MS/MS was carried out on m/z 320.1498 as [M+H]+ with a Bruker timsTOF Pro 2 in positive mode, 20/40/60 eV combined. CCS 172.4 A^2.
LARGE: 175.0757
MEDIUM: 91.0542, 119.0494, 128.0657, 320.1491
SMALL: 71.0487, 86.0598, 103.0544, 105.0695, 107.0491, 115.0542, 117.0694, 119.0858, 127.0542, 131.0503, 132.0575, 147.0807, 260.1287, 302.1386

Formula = C17H21NO5
Smiles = O=C(O)CC1COCCN1C(=O)c1cccc(C2CCOC2)c1
